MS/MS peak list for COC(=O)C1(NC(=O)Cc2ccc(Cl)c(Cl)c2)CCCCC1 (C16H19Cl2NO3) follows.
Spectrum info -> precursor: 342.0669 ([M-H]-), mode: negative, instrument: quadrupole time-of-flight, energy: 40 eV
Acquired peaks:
# mid-size peaks, 5–30 %
266.0505 [C14H14Cl2N-],310.0395 [C15H14Cl2NO2-]
# big peaks, > 30 %
158.9779 [C7H5Cl2-]
